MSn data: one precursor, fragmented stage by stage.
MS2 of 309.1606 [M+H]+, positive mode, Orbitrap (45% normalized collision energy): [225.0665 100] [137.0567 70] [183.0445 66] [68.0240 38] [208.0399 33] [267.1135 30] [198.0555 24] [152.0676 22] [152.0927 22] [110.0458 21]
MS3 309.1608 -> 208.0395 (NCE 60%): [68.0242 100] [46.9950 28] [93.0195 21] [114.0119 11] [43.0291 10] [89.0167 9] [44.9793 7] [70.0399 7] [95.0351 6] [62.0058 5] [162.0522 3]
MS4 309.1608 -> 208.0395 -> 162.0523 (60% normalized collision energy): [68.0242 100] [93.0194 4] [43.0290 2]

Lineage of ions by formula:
C12H21N8S+ -(C6H15N)-> C6H6N7S+ -(CH2S)-> C5H4N7+
Question: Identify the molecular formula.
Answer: C12H20N8S
Question: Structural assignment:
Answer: CSc1ncn(-c2nc(NC(C)C)nc(NC(C)C)n2)n1
Question: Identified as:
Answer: 6-[3-(METHYLSULFANYL)-1H-1,2,4-TRIAZOL-1-YL]-N2,N4-BIS(PROPAN-2-YL)-1,3,5-TRIAZINE-2,4-DIAMINE
